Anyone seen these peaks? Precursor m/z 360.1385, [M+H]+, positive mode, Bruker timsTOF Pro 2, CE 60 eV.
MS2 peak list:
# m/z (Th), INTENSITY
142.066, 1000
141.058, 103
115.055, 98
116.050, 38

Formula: C18H21N3O3S
Smiles: O=C1CN(S(=O)(=O)Cc2cccc3cccnc23)C2CCCCC2N1
